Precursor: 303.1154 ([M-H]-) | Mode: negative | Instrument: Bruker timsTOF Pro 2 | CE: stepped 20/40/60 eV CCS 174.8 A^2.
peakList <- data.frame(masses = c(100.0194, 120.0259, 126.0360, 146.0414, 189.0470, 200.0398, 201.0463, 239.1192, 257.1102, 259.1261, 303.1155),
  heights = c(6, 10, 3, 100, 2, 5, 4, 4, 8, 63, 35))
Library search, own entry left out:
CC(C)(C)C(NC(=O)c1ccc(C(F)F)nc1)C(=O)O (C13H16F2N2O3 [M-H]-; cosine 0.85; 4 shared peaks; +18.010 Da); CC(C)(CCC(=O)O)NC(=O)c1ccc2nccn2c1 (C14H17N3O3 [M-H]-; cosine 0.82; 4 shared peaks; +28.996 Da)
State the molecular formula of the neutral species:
C16H17FN2O3
SMILES:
CC(C)CC(NC(=O)c1ccc(F)c2ccncc12)C(=O)O
Substance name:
2-[(5-fluoroisoquinolin-8-yl)formamido]-4-methylpentanoic acid
